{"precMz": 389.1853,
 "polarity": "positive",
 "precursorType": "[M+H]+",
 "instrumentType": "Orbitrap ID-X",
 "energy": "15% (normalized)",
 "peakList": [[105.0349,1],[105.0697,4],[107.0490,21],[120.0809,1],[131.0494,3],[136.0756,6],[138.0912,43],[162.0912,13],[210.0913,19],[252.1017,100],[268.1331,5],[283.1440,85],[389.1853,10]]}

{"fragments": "283.1440 C17H19N2O2+, 252.1017 C16H14NO2+, 138.0912 C8H12NO+", "diagnostic_ions": "107.0490 = hydroxybenzyl", "formula": "C24H24N2O3", "rdbe": "14", "groups": "amide; phenol; benzene ring", "name": "N-[(4-hydroxyphenyl)methyl]-N-methyl-3-phenyl-3-(phenylformamido)propanamide", "smiles": "CN(Cc1ccc(O)cc1)C(=O)CC(NC(=O)c1ccccc1)c1ccccc1"}
